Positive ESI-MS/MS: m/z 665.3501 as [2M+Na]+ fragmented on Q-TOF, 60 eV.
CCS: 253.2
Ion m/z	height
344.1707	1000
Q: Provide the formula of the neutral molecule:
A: C15H23N5O3
Q: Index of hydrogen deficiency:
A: 7
